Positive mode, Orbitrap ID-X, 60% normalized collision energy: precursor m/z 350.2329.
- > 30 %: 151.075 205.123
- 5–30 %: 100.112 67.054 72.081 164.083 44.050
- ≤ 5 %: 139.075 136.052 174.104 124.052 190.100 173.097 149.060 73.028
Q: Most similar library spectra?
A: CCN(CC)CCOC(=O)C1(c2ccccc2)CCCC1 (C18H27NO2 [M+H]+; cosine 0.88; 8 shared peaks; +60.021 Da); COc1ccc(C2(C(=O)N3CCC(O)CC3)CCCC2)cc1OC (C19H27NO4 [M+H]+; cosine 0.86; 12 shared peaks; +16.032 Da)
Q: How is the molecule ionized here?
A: [M+H]+
Q: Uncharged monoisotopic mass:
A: 349.2253
Q: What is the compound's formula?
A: C20H31NO4
Q: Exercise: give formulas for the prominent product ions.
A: 205.123 C13H17O2+; 151.075 C9H11O2+; 100.112 C6H14N+; 72.081 C4H10N+; 67.054 C5H7+
Q: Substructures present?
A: ester; methoxy; tertiary amine; benzene ring
Q: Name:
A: 2-(diethylamino)ethyl 1-(3,4-dimethoxyphenyl)cyclopentanecarboxylate
Q: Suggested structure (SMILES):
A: CCN(CC)CCOC(=O)C1(c2ccc(OC)c(OC)c2)CCCC1
